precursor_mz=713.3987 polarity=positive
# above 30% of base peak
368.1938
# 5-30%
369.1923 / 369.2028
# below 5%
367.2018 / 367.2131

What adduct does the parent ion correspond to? [2M+Na]+
Candidate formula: C19H27N3O3
Instrument: Bruker timsTOF Pro 2
Energy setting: 20 eV
CCS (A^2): 259.8
